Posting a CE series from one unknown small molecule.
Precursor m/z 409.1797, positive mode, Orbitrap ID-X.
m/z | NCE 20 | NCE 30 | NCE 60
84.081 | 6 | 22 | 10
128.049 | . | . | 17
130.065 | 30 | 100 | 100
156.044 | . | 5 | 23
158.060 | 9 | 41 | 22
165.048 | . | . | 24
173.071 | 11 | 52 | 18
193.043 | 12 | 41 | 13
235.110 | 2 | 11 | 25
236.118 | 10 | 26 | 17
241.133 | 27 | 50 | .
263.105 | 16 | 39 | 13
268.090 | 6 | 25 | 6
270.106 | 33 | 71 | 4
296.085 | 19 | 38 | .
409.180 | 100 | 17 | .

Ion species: [M+H]+. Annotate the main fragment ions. 84.081 C5H10N+. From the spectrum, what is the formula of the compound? C21H24N6OS. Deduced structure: Cc1cc(C)nc(SCc2c(C(=O)NC3CCCC3)nnn2-c2ccccc2)n1.
